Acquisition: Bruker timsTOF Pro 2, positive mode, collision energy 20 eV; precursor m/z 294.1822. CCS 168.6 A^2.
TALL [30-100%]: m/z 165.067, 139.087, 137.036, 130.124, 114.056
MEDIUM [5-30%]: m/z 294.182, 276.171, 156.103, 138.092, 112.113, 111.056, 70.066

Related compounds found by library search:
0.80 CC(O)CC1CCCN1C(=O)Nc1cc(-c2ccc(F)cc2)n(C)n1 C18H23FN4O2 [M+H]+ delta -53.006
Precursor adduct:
[M+H]+
What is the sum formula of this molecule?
C15H23N3O3
Which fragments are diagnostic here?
70.066 = pyrrolinium (proline/pyrrolidine immonium)
Suggested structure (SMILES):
CCOc1ncccc1NC(=O)N1CCCC1CC(C)O
